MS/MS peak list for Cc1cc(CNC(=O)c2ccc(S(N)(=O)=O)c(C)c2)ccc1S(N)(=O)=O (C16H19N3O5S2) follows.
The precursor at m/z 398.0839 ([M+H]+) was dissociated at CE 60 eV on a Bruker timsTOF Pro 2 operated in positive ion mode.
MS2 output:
77.0387 24 C6H5+
89.0388 17 C7H5+
91.0546 15 C7H7+
103.0546 10 C8H7+
106.0656 4 C7H8N+
120.0815 100 C8H10N+
121.0655 70 C8H9O+
123.0437 5
134.0606 15 C8H8NO+
135.0443 21
149.0062 21 C8H5OS+
153.0022 9
165.0012 4 C8H5O2S+
181.0661 6
195.0810 6
198.0224 33 C8H8NO3S+
Collision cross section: 204.1
